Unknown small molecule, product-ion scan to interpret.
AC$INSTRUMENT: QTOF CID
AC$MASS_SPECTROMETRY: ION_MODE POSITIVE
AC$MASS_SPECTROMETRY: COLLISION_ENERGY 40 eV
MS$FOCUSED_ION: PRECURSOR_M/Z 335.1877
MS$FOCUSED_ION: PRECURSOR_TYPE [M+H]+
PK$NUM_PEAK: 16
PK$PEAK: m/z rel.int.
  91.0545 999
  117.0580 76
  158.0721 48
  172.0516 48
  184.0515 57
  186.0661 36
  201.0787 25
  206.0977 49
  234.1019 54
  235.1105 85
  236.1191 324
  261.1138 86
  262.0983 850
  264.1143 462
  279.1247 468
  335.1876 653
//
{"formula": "C20H22N4O", "smiles": "CC(C)CNC(=O)c1cn(Cc2ccccc2)nc1-c1cccnc1"}
